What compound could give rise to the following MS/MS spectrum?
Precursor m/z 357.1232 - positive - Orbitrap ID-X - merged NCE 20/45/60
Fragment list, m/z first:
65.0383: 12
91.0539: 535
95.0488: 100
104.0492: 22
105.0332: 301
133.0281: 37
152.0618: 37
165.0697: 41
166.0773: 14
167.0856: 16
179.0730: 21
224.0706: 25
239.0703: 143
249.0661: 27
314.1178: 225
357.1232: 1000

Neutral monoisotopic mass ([M+H]+): 357.1232 - 1.0073 = 356.1159 Da
Even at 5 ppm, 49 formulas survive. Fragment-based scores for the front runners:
C22H16N2O3 -0.5 ppm, 100%
C12H14F2N8O3 +0.6 ppm, 100%
C17H17ClN6O +1.9 ppm, 100%
C19H17FN2O4 -3.7 ppm, 100%
Equal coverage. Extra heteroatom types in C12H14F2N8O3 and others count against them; C22H16N2O3 stands (-0.5 ppm, RDBE 16).
Annotated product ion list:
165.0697 C13H9+, loss of C9H8N2O3
133.0281 C8H5O2+, loss of C14H12N2O
105.0332 C7H5O+, loss of C15H12N2O2; benzoyl
95.0488 C6H7O+, loss of C16H10N2O2
91.0539 C7H7+, loss of C15H10N2O3; benzyl/tropylium
For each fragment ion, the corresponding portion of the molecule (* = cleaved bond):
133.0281 *C(=O)OCc1ccccc1
105.0332 *OCc1ccccc1
91.0539 *Cc1ccccc1
Candidate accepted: O=C(OCc1ccccc1)c1cccc(-c2nnc(-c3ccccc3)o2)c1, C22H16N2O3.
